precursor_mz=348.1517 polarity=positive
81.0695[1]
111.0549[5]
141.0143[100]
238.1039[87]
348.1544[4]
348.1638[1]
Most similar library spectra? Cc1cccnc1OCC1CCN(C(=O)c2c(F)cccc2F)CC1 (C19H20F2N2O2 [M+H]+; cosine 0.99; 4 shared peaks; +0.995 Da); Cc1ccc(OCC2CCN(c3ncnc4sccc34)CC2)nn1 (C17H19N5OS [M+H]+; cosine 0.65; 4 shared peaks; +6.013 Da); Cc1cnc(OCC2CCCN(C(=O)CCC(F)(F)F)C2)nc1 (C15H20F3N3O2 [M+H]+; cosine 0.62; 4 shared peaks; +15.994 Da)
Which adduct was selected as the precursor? [M+H]+
What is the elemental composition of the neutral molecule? C18H19F2N3O2
double_bond_equivalents: 10
Substructures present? amide, benzene ring, piperidine, aryl fluoride
Write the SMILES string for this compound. Cc1ccc(OCC2CCN(C(=O)c3ccc(F)cc3F)CC2)nn1
MS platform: Orbitrap ID-X
Energy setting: NCE 15/20/60 merged
